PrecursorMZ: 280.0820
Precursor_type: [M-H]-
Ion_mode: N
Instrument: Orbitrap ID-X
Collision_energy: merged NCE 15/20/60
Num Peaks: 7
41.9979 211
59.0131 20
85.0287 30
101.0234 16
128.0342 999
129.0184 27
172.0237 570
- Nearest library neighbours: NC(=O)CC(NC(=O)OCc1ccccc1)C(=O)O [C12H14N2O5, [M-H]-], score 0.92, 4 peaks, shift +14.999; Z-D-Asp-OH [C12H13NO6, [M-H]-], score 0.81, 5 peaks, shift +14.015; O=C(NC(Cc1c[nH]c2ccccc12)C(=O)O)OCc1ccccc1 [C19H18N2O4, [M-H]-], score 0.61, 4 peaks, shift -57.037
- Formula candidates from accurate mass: C7H16FN7S2 (0.0 ppm), C8H16ClN5O4 (+0.7 ppm), C13H15NO6 (-2.4 ppm), C9H12ClN9 (-4.1 ppm); 10 CHNOPSFCl formulas within 5 ppm
- Which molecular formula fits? C13H15NO6
- Enter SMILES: C(OC(=O)NC(CCC(=O)O)C(=O)O)c1ccccc1
- Identify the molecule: N-[(Benzyloxy)carbonyl]glutamic acid
